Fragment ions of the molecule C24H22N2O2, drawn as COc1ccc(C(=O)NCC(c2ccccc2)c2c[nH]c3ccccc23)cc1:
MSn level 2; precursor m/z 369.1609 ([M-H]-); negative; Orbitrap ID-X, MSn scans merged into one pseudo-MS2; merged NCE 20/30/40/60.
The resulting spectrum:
[41.998,63] = CNO-
[65.998,2]
[92.026,2] = C6H4O-
[128.050,4] = C9H6N-
[132.045,25] = C8H6NO-
[142.029,3]
[150.055,42] = C8H8NO2-
[192.081,14] = C14H10N-
[205.089,28] = C15H11N-
[206.096,9] = C15H12N-
[220.076,100] = C15H10NO-
[369.158,59] = C24H21N2O2-
